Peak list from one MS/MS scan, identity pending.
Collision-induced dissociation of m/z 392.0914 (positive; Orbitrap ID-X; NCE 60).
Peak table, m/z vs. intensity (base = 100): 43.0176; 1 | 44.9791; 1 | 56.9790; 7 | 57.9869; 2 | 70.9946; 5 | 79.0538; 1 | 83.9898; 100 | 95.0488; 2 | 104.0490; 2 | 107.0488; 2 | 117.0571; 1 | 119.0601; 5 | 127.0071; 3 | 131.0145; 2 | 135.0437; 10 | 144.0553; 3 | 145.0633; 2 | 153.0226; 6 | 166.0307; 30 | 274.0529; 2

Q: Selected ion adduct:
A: [M+H]+
Q: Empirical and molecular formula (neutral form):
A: C18H13N7O2S
Q: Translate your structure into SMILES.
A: c1ccc2c(c1)OCC(c1nn3c(Cn4nnc5ccccc54)nnc3s1)O2
